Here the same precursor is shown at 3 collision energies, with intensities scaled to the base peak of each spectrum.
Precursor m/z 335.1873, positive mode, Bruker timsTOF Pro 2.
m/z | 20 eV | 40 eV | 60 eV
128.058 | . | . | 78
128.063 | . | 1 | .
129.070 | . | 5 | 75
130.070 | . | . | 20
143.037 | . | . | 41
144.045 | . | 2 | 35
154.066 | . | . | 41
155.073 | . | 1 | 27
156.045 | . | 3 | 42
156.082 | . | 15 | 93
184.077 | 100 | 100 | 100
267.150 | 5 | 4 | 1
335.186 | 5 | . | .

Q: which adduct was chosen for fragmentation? [M+H]+
Which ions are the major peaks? 184.077 C12H10NO+; 156.082 C11H10N+; 156.045 C10H6NO+; 155.073 C11H9N+; 154.066 C11H8N+; 144.045 C9H6NO+
Write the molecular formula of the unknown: C20H22N4O
Structural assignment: C=CCn1cc(C(=O)N2CCCC2Cn2cccn2)c2ccccc21
